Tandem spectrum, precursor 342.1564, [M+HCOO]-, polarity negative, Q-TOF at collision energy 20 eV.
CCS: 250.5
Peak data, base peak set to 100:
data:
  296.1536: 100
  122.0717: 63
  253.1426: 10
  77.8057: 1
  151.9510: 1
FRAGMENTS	296.1536 C16H18N5O-, 122.0717 C6H8N3-
FORMULA	C16H19N5O
RDBE	10
GROUPS	amide, tertiary amine, benzene ring
SMILES	NC(=O)C(c1ccccc1)N1CCn2c(nnc2C2CC2)C1
